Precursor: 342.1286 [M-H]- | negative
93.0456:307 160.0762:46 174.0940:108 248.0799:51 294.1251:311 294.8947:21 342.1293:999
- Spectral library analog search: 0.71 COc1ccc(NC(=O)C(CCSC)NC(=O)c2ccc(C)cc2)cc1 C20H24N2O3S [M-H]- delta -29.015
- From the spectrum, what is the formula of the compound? C18H21N3O2S
- Please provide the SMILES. CSCCC(NC(=O)c1cccc(C)c1)C(=O)Nc1cccnc1
- Instrument: Bruker timsTOF Pro 2
- CE: 20/40/60 eV combined
- CCS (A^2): 196.6
